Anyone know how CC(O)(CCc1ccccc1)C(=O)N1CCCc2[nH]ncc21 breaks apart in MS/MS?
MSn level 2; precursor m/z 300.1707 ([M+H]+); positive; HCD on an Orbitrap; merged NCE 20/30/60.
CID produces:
mz	300.1708	282.1602	124.0866	97.0761	96.0557	91.0541	70.0652
INTENSITY	97	30	63	32	26	100	18
ann	C17H22N3O2+	C17H20N3O+	C6H10N3+	C5H9N2+	C4H6N3+	C7H7+	C4H8N+
